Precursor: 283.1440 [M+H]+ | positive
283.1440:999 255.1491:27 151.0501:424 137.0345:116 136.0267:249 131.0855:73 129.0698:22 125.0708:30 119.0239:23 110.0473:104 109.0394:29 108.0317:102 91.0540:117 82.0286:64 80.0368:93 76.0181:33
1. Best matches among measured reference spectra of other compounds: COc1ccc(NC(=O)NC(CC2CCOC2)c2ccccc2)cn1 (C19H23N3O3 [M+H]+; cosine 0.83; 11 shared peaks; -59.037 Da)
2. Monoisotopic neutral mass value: 282.1368
3. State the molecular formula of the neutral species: C17H18N2O2
4. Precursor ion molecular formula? C17H19N2O2+
5. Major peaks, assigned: 151.0501 C7H7N2O2+, 136.0267 C6H4N2O2+, 91.0540 C7H7+
6. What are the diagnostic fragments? 91.0540 = benzyl/tropylium
7. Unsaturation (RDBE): 10
8. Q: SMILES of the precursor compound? COc1ccc(NC(=O)C(c2ccccc2)C2CC2)cn1
9. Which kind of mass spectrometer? Orbitrap ID-X, MSn scans merged into one pseudo-MS2
10. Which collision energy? merged NCE 15/20/40/45/60
